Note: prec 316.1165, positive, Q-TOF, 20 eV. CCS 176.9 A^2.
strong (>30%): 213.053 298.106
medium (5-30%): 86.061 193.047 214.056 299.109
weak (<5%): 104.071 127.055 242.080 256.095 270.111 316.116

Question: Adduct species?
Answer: [M+H]+
Question: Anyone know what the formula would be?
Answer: C15H16F3NO3
Question: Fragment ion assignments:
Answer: 298.106 C15H15F3NO2+; 213.053 C11H8F3O+; 86.061 C4H8NO+
Question: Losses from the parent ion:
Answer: H2O (water) to 298.106
Question: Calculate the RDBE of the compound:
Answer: 7
Question: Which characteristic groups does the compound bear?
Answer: carboxylic acid; amide; benzene ring; trifluoromethyl
Question: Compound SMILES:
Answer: CC(CNC(=O)C1CC1c1ccc(C(F)(F)F)cc1)C(=O)O
